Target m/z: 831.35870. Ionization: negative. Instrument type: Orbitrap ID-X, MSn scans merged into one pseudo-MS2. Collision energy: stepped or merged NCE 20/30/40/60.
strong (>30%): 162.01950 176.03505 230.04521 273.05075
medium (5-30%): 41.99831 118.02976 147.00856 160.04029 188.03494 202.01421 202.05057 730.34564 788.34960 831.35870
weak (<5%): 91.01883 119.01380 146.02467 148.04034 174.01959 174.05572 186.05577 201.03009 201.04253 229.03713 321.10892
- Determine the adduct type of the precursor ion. [M-H]-
- Neutral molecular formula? C43H48N10O8
- Neutral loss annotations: CHNO (isocyanic acid) to 788.34960
- Peaks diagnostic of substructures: 41.99831 = cyanate
- Assigned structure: CC(=O)c1c(C)c2cnc(Nc3ccc(N4CCN(CCCCNC(=O)COc5cccc6c5C(=O)N(C5CCC(=O)NC5=O)C6=O)CC4)cn3)nc2n(C2CCCC2)c1=O
- Name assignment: BSJ-03-204
